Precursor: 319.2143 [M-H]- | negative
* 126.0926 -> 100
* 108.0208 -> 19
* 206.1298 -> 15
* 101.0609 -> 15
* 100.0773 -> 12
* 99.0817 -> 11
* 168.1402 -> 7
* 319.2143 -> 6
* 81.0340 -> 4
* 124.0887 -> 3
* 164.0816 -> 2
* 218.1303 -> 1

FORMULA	C17H28N4O2
FRAGMENTS	206.1298 C11H16N3O-; 126.0926 C7H12NO-; 108.0208 C4H2N3O-
GROUPS	amide; piperidine; pyrazole
SMILES	CC(C)n1cc(NC(=O)C2CCCN(C(=O)C(C)(C)C)C2)cn1
INSTRUMENT	Bruker timsTOF Pro 2
COLLISION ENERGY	40 eV
CCS	190.0
